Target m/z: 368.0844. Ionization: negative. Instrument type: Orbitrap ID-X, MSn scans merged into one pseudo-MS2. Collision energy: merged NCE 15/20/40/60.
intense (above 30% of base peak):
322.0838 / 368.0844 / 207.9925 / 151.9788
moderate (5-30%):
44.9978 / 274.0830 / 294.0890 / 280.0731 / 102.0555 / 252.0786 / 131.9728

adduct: [M+Cl]-
formula: C16H19N3O3S
smiles: C(=O)(CCc1nc2ccccc2s1)N1CCC(O)(C(N)=O)CC1
